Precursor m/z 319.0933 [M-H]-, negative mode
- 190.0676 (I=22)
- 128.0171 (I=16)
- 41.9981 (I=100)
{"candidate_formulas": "C13H18F2N2O3S (-0.1 ppm), C9H17FN8S2 (+1.3 ppm), C11H20F3O5P (+1.7 ppm), C7H19F2N6O2PS (+3.1 ppm), C16H17FN2O2S (+3.4 ppm); 33 CHNOPSFCl formulas within 5 ppm", "formula": "C13H18F2N2O3S", "fragments": "128.0171 C5H6NOS-; 41.9981 CNO-", "rdbe": "5", "smiles": "C1CC(O)(CNC(=O)c2cnc(COC)s2)CCC1(F)F", "instrument": "Orbitrap ID-X", "collision_energy": "30% (normalized)"}
